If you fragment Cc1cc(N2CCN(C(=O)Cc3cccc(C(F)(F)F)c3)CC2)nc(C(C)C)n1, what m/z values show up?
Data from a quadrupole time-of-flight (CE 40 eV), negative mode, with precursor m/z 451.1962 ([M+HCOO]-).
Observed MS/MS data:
150.1033 18 C8H12N3-
159.0420 33 C8H6F3-
185.0221 66 C9H4F3O-
219.1613 100 C12H19N4-
405.2033 3
CCS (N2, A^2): 214.2
